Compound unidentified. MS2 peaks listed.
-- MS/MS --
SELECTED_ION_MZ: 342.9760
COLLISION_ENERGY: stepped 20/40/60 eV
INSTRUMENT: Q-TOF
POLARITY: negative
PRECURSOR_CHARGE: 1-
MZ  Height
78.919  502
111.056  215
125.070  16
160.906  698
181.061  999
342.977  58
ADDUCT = [M-H]-
FORMULA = C12H13BrN2O3S
GROUPS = amide; imide; thiophene; aryl bromide
SMILES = CC(C)N1C(=O)CC(NC(=O)c2sccc2Br)C1=O
